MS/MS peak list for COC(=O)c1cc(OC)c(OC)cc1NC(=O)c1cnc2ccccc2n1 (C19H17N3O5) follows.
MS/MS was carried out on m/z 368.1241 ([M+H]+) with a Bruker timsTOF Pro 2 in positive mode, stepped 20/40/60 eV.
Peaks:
# dominant, 30-100%
336.099
# intermediate, 5-30%
129.046, 206.046, 264.078, 292.075, 150.056, 320.068, 293.080
# minor, 0-5%
102.035, 321.074, 135.033
